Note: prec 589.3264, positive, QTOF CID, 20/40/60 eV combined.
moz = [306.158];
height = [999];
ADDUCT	[2M+Na]+
NEUTRAL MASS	283.1685
FORMULA	C17H21N3O
FRAGMENTS	306.158 C17H21N3NaO+
